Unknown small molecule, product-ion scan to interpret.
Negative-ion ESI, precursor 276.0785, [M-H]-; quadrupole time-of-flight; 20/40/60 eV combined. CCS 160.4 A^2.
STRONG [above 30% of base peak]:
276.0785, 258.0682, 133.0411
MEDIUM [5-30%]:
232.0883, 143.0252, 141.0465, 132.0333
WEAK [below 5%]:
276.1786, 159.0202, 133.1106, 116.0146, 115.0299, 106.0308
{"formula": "C16H11N3O2", "smiles": "N#Cc1ccc(O)c(NC(=O)c2cccc3cc[nH]c23)c1", "name": "N-(5-cyano-2-hydroxyphenyl)-1H-indole-7-carboxamide"}
